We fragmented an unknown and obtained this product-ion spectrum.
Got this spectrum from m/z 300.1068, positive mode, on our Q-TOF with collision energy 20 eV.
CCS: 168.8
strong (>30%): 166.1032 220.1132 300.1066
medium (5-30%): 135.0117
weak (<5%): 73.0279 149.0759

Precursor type [M+H]+; M(neutral) = 300.1068 - 1.0073 = 299.0995 Da.
Accurate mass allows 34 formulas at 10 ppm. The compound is C14H18FNO3S (+1.3 ppm, 6 rings plus double bonds).
Main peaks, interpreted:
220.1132 C13H15FNO+, loss of CH4O2S
166.1032 C10H13FN+, loss of C4H6O3S
135.0117 C4H7O3S+, loss of C10H12FN
Annotation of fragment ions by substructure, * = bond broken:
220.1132 *CCC(=O)N1CCC(c2cccc(F)c2)C1
166.1032 *N1CCC(c2cccc(F)c2)C1
135.0117 *C(=O)CCS(C)(=O)=O
Identified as 1-[3-(3-fluorophenyl)pyrrolidin-1-yl]-3-methanesulfonylpropan-1-one (C14H18FNO3S); SMILES: CS(=O)(=O)CCC(=O)N1CCC(c2cccc(F)c2)C1
